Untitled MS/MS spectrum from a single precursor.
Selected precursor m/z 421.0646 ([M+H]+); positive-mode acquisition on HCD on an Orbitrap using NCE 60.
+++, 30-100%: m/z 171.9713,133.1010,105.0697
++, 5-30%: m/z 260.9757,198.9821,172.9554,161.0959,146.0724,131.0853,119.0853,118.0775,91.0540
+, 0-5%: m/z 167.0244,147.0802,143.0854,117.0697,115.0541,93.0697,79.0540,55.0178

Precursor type [M+H]+; M(neutral) = 421.0646 - 1.0073 = 420.0573 Da.
Accurate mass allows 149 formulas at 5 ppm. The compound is C19H18Cl2N4OS (-1.2 ppm, 12 rings plus double bonds).
The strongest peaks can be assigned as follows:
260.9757 C8H7Cl2N4S+, loss of C11H12O
161.0959 C11H13O+, loss of C8H6Cl2N4S
133.1010 C10H13+, loss of C9H6Cl2N4OS
131.0853 C10H11+, loss of C9H8Cl2N4OS
119.0853 C9H11+, loss of C10H8Cl2N4OS
118.0775 C9H10+, loss of C10H9Cl2N4OS
105.0697 C8H9+, loss of C11H10Cl2N4OS
Cleaved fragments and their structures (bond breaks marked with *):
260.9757 *Sc1nnc(-c2ccc(Cl)cc2Cl)n1N
161.0959 *CC(=O)c1c(C)cc(C)cc1C
119.0853 *c1c(C)cc(C)cc1C
118.0775 *c1c(C)cc(C)cc1C
Formula C19H18Cl2N4OS - structure Cc1cc(C)c(C(=O)CSc2nnc(-c3ccc(Cl)cc3Cl)n2N)c(C)c1.
